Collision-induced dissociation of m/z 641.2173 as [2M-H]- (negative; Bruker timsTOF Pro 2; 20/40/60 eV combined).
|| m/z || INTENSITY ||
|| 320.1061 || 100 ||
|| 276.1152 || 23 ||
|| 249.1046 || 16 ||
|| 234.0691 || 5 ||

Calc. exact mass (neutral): 321.1125. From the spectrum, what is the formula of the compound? C15H16FN3O4. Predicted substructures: carboxylic acid, amide, methoxy, benzene ring, pyrazole, aryl fluoride. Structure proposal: COc1cc(C(=O)Nc2cnn(C(C)(C)C(=O)O)c2)ccc1F. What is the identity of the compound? 2-[4-(4-fluoro-3-methoxybenzamido)-1H-pyrazol-1-yl]-2-methylpropanoic acid.
